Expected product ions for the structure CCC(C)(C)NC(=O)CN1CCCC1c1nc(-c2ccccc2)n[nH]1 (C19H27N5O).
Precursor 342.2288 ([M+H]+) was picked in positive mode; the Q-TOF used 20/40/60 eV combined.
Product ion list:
# major
198.1035 [C12H12N3+],227.1303 [C13H15N4+],342.2296 [C19H28N5O+]
# moderate
82.0660 [C5H8N+],127.0875 [C6H11N2O+],196.0878 [C12H10N3+],197.1658 [C11H21N2O+]
Collision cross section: 187.7
